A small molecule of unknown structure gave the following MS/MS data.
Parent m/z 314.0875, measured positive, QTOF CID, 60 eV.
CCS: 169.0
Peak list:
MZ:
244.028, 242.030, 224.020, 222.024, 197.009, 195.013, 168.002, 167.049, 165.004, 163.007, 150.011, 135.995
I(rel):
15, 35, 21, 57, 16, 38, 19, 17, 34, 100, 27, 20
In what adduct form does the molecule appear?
[M+H]+
Precursor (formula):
C14H15ClF2N3O+
Q: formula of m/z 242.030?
C10H7ClF2N3+
Neutral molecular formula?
C14H14ClF2N3O
Unsaturation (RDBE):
8
Which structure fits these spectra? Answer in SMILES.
CC1(CO)CN(c2nc(C(F)F)nc3ccc(Cl)cc23)C1
